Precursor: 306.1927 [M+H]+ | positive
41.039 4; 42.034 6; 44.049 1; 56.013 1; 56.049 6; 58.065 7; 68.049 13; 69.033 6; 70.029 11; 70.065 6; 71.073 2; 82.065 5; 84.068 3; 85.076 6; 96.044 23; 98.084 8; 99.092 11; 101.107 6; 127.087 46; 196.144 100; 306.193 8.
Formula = C15H23N5O2
Fragments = 196.144 C10H18N3O+, 127.087 C6H11N2O+, 96.044 C5H6NO+
Rdbe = 7
Smiles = Cc1ccc(OC2CCN(C(=O)N3CCN(C)CC3)C2)nn1
Instrument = Orbitrap ID-X, MSn scans merged into one pseudo-MS2
Collision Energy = merged NCE 15/20/40/60
